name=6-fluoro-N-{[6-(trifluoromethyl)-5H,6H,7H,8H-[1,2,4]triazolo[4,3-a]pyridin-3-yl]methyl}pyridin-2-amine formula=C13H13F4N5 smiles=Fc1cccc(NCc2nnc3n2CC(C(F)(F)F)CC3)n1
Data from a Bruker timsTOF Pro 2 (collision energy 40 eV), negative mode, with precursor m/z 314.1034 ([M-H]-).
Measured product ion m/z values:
#1 (68.9965 8)
#2 (73.0209 19)
#3 (91.0305 23)
#4 (111.0361 100)
#5 (130.0404 12)
#6 (218.0853 30)
#7 (274.0893 10)
#8 (294.0988 12)
CCS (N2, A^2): 165.3
